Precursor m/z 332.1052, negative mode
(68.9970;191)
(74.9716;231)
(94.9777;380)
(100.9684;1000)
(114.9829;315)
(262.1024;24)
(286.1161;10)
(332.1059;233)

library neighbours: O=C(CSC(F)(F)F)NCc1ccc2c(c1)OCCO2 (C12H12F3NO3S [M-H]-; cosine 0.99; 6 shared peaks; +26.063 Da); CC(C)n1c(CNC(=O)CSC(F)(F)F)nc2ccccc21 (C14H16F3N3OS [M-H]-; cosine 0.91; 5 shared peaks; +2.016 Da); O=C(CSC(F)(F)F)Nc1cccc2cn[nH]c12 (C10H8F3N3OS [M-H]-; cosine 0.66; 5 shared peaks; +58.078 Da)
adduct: [M-H]-
formula: C14H18F3N3OS
smiles: Cc1cccc(N2CCC(NC(=O)CSC(F)(F)F)CC2)n1
instrument: Bruker timsTOF Pro 2
collision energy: stepped 20/40/60 eV
ccs: 179.9
